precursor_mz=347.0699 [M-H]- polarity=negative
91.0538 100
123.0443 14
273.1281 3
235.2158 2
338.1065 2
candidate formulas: C18H13N4O2P (-1.3 ppm), C16H16N2O5S (-2.3 ppm), C17H18ClN2O2P (-6.5 ppm); 113 CHNOPSFCl formulas within 10 ppm
formula: C16H16N2O5S
rdbe: 10
smiles: Cc1c(C(=O)O)cccc1S(=O)(=O)NC(C(N)=O)c1ccccc1
instrument: Bruker timsTOF Pro 2
collision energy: 60 eV
ccs: 190.6
